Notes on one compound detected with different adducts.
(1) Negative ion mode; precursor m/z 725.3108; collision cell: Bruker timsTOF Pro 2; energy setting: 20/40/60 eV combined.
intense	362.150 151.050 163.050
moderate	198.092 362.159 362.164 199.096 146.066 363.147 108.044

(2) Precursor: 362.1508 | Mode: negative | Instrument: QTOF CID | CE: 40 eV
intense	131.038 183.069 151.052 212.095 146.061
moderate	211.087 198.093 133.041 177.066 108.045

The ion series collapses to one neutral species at 363.1590 from 725.3108 as [2M-H]-; 363.1581 from 362.1508 as [M-H]-.
Q: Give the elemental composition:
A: C21H21N3O3
Q: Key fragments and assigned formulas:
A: from the [M-H]- precursor, 212.095 C13H12N2O-; 183.069 C12H9NO-; 151.052 C7H7N2O2-; 146.061 C9H8NO-; 131.038 C8H5NO-
Q: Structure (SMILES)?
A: COc1ccc2[nH]cc(C3=CCN(C(=O)c4ccc(C)[nH]c4=O)CC3)c2c1
